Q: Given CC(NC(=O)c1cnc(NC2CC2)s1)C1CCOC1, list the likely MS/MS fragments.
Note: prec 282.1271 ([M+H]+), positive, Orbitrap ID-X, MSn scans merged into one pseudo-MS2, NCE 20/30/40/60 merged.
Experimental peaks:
(44.9794) 26
(100.0088) 23
(139.0324) 41
(140.0165) 19
(141.0480) 84
(167.0274) 79
(174.0663) 16
(282.1272) 100
